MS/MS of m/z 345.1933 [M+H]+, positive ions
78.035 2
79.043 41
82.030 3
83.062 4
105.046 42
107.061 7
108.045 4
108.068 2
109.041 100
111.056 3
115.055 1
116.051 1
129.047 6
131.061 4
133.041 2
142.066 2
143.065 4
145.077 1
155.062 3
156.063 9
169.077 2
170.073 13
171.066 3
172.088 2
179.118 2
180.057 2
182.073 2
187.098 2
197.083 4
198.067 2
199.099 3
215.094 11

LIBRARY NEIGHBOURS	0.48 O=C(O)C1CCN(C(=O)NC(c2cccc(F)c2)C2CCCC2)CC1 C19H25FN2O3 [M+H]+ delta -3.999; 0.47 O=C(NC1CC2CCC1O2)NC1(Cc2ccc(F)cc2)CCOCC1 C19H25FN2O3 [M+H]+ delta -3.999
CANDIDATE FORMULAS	C12H30Cl2N6O (+0.6 ppm), C15H31ClF2N2S (-1.3 ppm), C11H24N10OS (+1.4 ppm), C18H24N4O3 (+3.4 ppm); 42 CHNOPSFCl formulas within 10 ppm
FORMULA	C18H24N4O3
SMILES	Cc1c(C(=O)NC(C(=O)OC)c2cccnc2)cnn1C(CC)CC
INSTRUMENT	Bruker timsTOF Pro 2
COLLISION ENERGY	60 eV
CCS	194.0
